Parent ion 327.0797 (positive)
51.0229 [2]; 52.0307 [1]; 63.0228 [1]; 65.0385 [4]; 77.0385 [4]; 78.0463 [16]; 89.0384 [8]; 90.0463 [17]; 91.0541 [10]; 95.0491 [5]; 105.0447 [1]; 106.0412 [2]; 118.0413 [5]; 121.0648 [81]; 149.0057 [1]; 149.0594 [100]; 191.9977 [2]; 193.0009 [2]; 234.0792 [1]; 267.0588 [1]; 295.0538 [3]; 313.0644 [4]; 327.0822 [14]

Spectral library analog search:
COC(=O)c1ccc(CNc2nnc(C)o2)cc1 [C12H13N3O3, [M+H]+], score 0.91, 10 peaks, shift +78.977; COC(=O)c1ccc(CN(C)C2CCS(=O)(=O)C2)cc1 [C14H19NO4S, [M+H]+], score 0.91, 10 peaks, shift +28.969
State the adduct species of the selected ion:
[M+H]+
Neutral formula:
C17H14N2O3S
What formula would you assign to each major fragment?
149.0594 C9H9O2+; 121.0648 C8H9O+; 91.0541 C7H7+; 90.0463 C7H6+; 78.0463 C6H6+
What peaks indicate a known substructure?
91.0541 = benzyl/tropylium, 77.0385 = phenyl
Report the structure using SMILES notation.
COC(=O)c1ccc(CSc2nc(=O)c3ccccc3[nH]2)cc1
Which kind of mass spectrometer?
Orbitrap ID-X, MSn scans merged into one pseudo-MS2
Collision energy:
stepped or merged NCE 20/30/40/60
